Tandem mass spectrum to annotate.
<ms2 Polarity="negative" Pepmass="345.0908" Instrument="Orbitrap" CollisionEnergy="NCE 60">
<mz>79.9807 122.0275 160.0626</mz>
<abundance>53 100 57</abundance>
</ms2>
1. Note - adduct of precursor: [M+Cl]-
2. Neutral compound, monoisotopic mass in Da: 310.1212
3. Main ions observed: 160.0626 C7H6N5-; 122.0275 C3H8NO2S-; 79.9807 H2NO2S-
4. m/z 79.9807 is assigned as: H2NO2S-
5. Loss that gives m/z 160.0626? C5H12ClNO2S
6. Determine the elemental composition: C12H18N6O2S
7. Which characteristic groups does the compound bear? sulfonamide, pyrazole
8. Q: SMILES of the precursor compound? CCCS(=O)(=O)NCCNc1ccc(-n2cccn2)nn1
